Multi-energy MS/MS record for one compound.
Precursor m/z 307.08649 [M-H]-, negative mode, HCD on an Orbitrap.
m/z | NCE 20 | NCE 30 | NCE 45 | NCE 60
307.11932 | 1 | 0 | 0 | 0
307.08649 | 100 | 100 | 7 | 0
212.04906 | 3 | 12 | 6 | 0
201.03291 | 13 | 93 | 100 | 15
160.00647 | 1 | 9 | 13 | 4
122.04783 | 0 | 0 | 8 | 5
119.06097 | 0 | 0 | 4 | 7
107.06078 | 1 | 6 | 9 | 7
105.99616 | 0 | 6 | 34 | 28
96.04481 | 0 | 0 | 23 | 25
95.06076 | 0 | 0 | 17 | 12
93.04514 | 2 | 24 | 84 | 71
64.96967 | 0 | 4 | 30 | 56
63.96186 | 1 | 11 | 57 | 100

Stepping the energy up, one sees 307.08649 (C13H15N4O3S-) lose its lead to 63.96186 (O2S-).
- Give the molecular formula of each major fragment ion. 212.04906 C8H10N3O2S-, 201.03291 C7H9N2O3S-, 160.00647 C5H6NO3S-, 105.99616 C2H4NO2S-, 96.04481 C5H6NO-, 95.06076 C5H7N2-, 93.04514 C5H5N2-, 64.96967 HO2S-
- Provide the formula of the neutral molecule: C13H16N4O3S
- Elucidated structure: n1ccccc1N1CC(NS(=O)(=O)c2c(C)noc2C)C1
